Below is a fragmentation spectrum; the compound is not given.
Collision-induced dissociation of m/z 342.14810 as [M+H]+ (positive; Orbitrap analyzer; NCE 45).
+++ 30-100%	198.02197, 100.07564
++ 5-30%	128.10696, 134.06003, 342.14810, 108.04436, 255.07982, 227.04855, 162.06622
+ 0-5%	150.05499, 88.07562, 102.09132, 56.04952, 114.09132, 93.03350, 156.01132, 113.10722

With [M+H]+ as the ion type, we get M = 342.14810 - 1.0073 = 341.1408.
My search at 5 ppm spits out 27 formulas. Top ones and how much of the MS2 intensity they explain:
C15H23N3O4S -0.3 ppm, 100%
C13H25F2N3OS2 +0.3 ppm, 79%
C13H17F2N7O2 -1.0 ppm, 100%
C10H24ClN7O2S +2.2 ppm, 79%
C16H16FN7O +2.3 ppm, 97%
Fragments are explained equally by C15H23N3O4S and C13H17F2N7O2; identified formula C15H23N3O4S (-0.3 ppm, RDBE 6).
Diagnostic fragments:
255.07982 C11H15N2O3S+, loss of morpholine (C4H9NO)
227.04855 C9H11N2O3S+, loss of C6H13NO
198.02197 C8H8NO3S+, loss of C7H16N2O
134.06003 C8H8NO+, loss of C7H16N2O3S
128.10696 C7H14NO+, loss of C8H10N2O3S
102.09132 C5H12NO+, loss of C10H12N2O3S
100.07564 C5H10NO+, loss of C10H14N2O3S; methylene-morpholinium
88.07562 C4H10NO+, loss of C11H14N2O3S
Result: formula C15H23N3O4S, SMILES CC(=O)Nc1ccc(S(=O)(=O)NCCCN2CCOCC2)cc1
